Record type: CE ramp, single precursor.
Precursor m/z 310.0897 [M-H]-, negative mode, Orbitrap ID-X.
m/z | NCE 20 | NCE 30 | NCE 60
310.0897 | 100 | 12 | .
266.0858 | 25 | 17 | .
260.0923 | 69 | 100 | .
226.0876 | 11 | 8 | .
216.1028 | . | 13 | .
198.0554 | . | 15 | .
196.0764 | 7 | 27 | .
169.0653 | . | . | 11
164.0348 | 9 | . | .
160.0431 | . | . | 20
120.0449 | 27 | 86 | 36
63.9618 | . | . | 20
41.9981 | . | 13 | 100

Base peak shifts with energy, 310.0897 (C15H14F2NO4-) first, then 41.9981 (CNO-) at the top of the ramp.
- Identify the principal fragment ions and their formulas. 260.0923 C14H14NO4-; 226.0876 C14H12NO2-; 216.1028 C13H14NO2-; 198.0554 C12H8NO2-; 196.0764 C13H10NO-; 120.0449 C7H6NO-; 41.9981 CNO-
- Identify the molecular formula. C15H15F2NO4
- Elucidated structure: O=C(O)c1cccc(C(=O)NCC23OCCCC2C3(F)F)c1
